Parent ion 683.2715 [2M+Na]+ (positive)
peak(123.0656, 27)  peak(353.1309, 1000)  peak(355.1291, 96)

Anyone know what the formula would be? C15H23FN2O3S. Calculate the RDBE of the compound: 5. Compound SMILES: CCN(CC(=O)NC(C)(C)C)S(=O)(=O)Cc1cccc(F)c1. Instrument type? Bruker timsTOF Pro 2. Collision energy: stepped 20/40/60 eV. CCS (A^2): 255.7.
